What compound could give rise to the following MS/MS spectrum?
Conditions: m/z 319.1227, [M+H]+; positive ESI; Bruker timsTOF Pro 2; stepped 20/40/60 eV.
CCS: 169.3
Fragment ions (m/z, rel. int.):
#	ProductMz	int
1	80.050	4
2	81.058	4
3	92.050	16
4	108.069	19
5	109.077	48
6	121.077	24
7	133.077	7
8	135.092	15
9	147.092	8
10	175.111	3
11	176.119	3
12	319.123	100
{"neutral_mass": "318.1150", "precursor_ion": "C15H19N4O2S+", "formula": "C15H18N4O2S", "groups": "aniline nitrogen, sulfonamide, pyridine, piperazine", "smiles": "Cc1cccc(N2CCN(S(=O)(=O)c3cccnc3)CC2)n1"}
